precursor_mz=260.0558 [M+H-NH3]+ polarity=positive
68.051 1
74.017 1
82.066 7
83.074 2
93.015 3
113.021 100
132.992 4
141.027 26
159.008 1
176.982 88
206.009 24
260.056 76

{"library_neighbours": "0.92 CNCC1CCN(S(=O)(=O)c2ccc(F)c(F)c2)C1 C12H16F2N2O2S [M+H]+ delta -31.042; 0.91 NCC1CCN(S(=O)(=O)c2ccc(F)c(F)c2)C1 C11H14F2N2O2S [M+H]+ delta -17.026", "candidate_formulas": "C11H14F2N2O2S (+2.4 ppm), C9H16F3O4P (+4.5 ppm), C11H9FN6O2 (-7.3 ppm), C9H18ClFO6 (-9.1 ppm); 39 CHNOPSFCl formulas within 10 ppm", "formula": "C11H14F2N2O2S", "fragments": "206.009 C7H6F2NO2S+; 176.982 C6H3F2O2S+; 132.992 C5H3F2S+; 113.021 C6H3F2+; 82.066 C5H8N+", "smiles": "NC1CCCN(S(=O)(=O)c2ccc(F)c(F)c2)C1", "instrument": "Bruker timsTOF Pro 2", "collision_energy": "stepped 20/40/60 eV", "ccs": "146.7"}
